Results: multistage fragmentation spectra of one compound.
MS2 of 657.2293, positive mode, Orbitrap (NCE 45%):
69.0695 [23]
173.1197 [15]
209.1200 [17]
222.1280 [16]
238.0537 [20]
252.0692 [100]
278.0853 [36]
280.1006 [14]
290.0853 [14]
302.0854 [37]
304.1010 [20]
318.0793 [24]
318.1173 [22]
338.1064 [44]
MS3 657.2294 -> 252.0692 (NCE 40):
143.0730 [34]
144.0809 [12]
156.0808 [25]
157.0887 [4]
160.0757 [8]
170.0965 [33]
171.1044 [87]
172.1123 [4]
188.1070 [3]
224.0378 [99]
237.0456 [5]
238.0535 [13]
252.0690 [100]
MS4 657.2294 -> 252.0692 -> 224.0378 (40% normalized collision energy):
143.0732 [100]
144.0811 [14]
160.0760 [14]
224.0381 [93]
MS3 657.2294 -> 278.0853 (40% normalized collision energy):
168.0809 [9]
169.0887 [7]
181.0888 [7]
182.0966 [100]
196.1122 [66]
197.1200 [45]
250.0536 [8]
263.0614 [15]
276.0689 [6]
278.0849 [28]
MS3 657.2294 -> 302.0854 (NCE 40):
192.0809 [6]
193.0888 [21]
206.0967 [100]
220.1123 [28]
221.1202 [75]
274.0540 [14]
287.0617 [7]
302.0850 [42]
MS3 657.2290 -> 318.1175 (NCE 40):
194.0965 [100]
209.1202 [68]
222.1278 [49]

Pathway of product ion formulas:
C33H41N2O8S2+ -(C21H27NO5S)-> C12H14NO3S+ -(C2H4)-> C10H10NO3S+
C33H41N2O8S2+ -(C19H25NO5S)-> C14H16NO3S+
C33H41N2O8S2+ -(C17H25NO5S)-> C16H16NO3S+
Q: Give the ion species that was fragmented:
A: [M]+
Q: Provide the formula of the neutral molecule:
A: C33H41N2O8S2+
Q: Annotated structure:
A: C(CCC[N+]1=C(C=CC=CC=C2N(CC)c3ccc(S(=O)(=O)O)cc3C2(C)C)C(C)(C)c2cc(S(=O)(=O)O)ccc21)CC(=O)O
